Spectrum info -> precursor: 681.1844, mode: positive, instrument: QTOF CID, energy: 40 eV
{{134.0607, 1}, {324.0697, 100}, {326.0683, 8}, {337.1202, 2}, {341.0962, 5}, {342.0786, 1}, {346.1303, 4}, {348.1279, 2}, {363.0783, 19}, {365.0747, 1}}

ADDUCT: [2M+H]+
FORMULA: C18H16N2O3S
SMILES: c1(C(N)=O)cccc(CNS(=O)(=O)c2cccc3ccccc23)c1
